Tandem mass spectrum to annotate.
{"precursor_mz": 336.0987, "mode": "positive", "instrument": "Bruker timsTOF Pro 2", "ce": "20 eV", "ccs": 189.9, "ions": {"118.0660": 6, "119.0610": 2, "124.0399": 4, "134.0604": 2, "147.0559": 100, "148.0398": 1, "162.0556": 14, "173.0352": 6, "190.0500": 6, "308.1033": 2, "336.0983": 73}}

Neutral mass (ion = [M+H]+): 336.0987 - 1.0073 = 335.0914 Da.
Tolerance 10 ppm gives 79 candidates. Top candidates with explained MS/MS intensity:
C11H13N9O2S +0.4 ppm, 100%
C15H14FN3O5 -1.0 ppm, 100%
C18H13N3O4 +2.4 ppm, 100%
Result: C18H13N3O4 (+2.4 ppm, RDBE 14). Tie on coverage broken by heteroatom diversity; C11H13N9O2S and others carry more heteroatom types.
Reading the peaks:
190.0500 C10H8NO3+, loss of C8H6N2O
173.0352 C9H5N2O2+, loss of C9H9NO2
162.0556 C9H8NO2+, loss of C9H6N2O2
147.0559 C8H7N2O+, loss of C10H7NO3
118.0660 C8H8N+, loss of C10H6N2O4
The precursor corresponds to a C18H13N3O4 species with structure O=C(O)C1CN(C(=O)c2cc(-c3ccncc3)on2)c2ccccc21.
